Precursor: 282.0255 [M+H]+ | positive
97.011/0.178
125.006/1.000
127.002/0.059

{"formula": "C12H11NO3S2", "precursor_ion": "C12H12NO3S2+", "fragments": "125.006 C6H5OS+, 97.011 C5H5S+", "name": "methyl 5-(4-methylthiophene-3-amido)thiophene-3-carboxylate", "smiles": "c1(C)cscc1C(=O)Nc1cc(C(=O)OC)cs1", "instrument": "Bruker timsTOF Pro 2", "collision_energy": "40 eV", "ccs": "163.8"}
